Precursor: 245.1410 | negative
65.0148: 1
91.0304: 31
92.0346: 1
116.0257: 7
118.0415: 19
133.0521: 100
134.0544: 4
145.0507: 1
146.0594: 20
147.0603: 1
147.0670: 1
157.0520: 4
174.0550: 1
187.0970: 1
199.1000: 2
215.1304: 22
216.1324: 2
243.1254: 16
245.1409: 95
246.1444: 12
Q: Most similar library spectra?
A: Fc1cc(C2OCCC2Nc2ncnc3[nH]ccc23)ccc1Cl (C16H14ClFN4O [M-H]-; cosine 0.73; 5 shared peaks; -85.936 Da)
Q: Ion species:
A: [M-H]-
Q: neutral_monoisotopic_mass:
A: 246.1481
Q: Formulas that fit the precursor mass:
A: C13H18N4O (+0.9 ppm), C13H26S2 (+2.8 ppm), C10H19FN4O2 (-3.8 ppm), C11H23N2O2P (-5.8 ppm); 7 CHNOPSFCl formulas within 10 ppm
Q: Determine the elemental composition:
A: C13H18N4O
Q: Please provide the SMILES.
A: N#Cc1ccc(NC(CO)CC2CCC2)nc1N
Q: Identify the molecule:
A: 2-amino-6-[(1-cyclobutyl-3-hydroxypropan-2-yl)amino]pyridine-3-carbonitrile
Q: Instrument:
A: Bruker timsTOF Pro 2
Q: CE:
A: 20/40/60 eV combined
Q: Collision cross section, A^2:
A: 160.2
